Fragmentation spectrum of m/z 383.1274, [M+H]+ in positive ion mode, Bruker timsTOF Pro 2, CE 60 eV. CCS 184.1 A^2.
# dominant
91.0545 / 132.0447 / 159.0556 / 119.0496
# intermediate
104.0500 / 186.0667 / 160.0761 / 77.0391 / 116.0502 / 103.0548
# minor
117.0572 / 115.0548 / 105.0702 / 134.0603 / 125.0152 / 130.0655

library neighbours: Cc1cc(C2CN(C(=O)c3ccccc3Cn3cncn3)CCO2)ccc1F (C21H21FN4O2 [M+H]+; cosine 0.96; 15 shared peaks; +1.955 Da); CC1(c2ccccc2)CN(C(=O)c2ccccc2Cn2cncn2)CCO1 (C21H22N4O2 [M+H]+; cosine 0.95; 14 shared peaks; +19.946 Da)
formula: C20H19ClN4O2
fragments: 186.0667 C10H8N3O+, 160.0761 C10H10NO+, 132.0447 C8H6NO+, 119.0496 C8H7O+, 116.0502 C8H6N+, 104.0500 C7H6N+, 91.0545 C7H7+, 77.0391 C6H5+
diagnostic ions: 91.0545 = benzyl/tropylium; 77.0391 = phenyl
groups: amide; benzene ring; morpholine; aryl chloride
smiles: O=C(c1ccccc1Cn1cncn1)N1CCOC(c2cccc(Cl)c2)C1
name: 2-(3-chlorophenyl)-4-{2-[(1H-1,2,4-triazol-1-yl)methyl]benzoyl}morpholine
